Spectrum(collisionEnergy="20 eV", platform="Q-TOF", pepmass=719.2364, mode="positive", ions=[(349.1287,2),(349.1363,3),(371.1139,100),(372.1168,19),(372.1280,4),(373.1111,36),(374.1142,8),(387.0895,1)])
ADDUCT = [2M+Na]+
FORMULA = C18H21ClN2O3
